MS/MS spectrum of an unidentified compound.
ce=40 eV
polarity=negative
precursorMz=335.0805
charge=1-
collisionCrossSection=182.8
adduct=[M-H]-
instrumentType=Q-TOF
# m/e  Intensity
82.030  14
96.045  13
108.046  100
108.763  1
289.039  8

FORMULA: C16H17ClN2O4
SMILES: C(=O)(NC(C(=O)OCC)c1ccc(Cl)cc1)c1oc(C)nc1C
